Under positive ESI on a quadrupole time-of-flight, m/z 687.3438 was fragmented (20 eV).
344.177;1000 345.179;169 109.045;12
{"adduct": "[2M+H]+", "neutral_mass": "343.1696", "formula": "C19H22FN3O2", "fragments": "344.177 C19H23FN3O2+"}
